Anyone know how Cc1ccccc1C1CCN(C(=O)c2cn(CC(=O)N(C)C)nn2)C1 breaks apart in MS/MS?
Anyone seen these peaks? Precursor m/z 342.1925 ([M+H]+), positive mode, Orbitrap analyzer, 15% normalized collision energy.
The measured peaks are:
| m/z | rel. int. | ion |
|---|---|---|
| 86.060 | 9 | C4H8NO+ |
| 119.049 | 2 |  |
| 153.066 | 100 |  |
| 162.128 | 26 | C11H16N+ |
| 314.186 | 2 |  |
| 342.192 | 9 | C18H24N5O2+ |
